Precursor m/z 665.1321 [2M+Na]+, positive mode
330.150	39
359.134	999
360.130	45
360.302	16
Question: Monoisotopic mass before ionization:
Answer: 321.0705
Question: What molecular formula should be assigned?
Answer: C12H19NO5S2
Question: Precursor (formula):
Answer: C24H38N2NaO10S4+
Question: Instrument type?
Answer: Bruker timsTOF Pro 2
Question: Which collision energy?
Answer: 40 eV
Question: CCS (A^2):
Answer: 235.5
